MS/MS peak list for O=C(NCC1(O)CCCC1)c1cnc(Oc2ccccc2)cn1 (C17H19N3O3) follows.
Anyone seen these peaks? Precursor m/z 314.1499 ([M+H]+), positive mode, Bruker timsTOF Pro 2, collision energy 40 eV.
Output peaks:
large [>30%]: m/z 81.0698 [C6H9+]; 144.0445; 171.0553 [C10H7N2O+]; 199.0507 [C11H7N2O2+]
medium [5-30%]: m/z 77.0386 [C6H5+]; 79.0540 [C6H7+]; 116.0500; 216.0775 [C11H10N3O2+]
small [<5%]: m/z 89.0384
